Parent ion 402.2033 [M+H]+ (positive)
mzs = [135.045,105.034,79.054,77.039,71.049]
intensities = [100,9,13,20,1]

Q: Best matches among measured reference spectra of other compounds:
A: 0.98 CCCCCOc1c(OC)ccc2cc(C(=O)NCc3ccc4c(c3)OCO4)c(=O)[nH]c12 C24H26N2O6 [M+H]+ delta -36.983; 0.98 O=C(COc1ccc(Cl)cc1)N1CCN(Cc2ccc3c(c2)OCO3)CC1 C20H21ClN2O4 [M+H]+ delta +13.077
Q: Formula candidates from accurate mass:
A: C27H25F2N (+1.3 ppm), C21H27N3O5 (+2.4 ppm), C19H32FN3OS2 (-2.6 ppm), C25H27N3S (+8.6 ppm), C15H25F2N9S (+9.6 ppm); 84 CHNOPSFCl formulas within 10 ppm
Q: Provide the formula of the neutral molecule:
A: C21H27N3O5
Q: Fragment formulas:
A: 135.045 C8H7O2+; 105.034 C7H5O+; 79.054 C6H7+; 77.039 C6H5+
Q: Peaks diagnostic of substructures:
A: 77.039 = phenyl
Q: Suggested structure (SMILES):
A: CCOC1(c2nc(C3CCCO3)no2)CCN(Cc2cccc3c2OCO3)CC1
Q: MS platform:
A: Bruker timsTOF Pro 2
Q: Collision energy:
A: 60 eV
Q: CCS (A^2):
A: 200.9
